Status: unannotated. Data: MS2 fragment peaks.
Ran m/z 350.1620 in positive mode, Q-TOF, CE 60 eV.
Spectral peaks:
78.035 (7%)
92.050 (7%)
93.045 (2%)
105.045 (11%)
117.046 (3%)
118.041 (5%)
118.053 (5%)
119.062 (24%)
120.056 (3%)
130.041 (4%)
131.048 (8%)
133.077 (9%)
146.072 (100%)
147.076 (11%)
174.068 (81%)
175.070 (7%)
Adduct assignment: [M+H]+. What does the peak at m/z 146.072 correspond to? C8H8N3+. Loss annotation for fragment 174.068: C10H12N2O. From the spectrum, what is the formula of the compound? C19H19N5O2. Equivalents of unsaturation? 13. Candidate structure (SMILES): CC(=O)N1CCc2cc(NC(=O)c3cnc4c(c3)c(C)nn4C)ccc21. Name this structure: N-(1-acetyl-2,3-dihydro-1H-indol-5-yl)-1,3-dimethyl-1H-pyrazolo[3,4-b]pyridine-5-carboxamide.
